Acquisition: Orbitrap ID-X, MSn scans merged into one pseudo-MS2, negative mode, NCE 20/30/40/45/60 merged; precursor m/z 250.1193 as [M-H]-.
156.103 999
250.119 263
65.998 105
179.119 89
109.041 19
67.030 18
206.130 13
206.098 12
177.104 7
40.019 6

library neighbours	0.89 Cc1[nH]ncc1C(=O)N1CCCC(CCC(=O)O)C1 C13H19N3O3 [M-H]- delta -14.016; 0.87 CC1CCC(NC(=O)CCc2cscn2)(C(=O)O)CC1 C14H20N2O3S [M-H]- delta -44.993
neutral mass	251.1270
formula	C12H17N3O3
precursor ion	C12H16N3O3-
fragments	156.103 C8H14NO2-
smiles	O=C(O)CCC1CCN(C(=O)c2cn[nH]c2)CC1
